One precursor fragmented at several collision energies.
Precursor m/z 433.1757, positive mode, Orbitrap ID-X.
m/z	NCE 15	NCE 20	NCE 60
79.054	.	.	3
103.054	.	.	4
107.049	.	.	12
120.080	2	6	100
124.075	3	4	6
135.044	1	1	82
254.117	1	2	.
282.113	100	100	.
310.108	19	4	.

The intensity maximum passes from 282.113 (C17H16NO3+) at low energy to 120.080 (C8H10N+) at high energy.
Question: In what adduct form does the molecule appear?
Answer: [M+H]+
Question: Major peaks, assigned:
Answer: 310.108 C18H16NO4+, 282.113 C17H16NO3+, 135.044 C8H7O2+, 120.080 C8H10N+, 107.049 C7H7O+
Question: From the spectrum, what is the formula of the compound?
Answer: C25H24N2O5
Question: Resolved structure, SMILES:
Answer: COc1cccc(NC(=O)C(Cc2ccccc2)NC(=O)C2COc3ccccc3O2)c1
Question: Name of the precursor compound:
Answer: EiM08-08788
